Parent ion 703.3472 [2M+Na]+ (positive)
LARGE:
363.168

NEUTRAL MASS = 340.1787
FORMULA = C20H24N2O3
FRAGMENTS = 363.168 C20H24N2NaO3+
INSTRUMENT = Bruker timsTOF Pro 2
COLLISION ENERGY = 60 eV
CCS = 273.2
